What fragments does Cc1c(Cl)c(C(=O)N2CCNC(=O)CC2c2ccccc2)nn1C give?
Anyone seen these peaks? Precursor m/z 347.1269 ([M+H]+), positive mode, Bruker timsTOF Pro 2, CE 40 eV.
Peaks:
INTENSE (over 30%)	131.0501	103.0549	174.0931
MODERATE (5 to 30%)	156.0324	200.0563	130.0645	77.0412	201.0667	103.0510
CCS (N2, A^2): 188.9
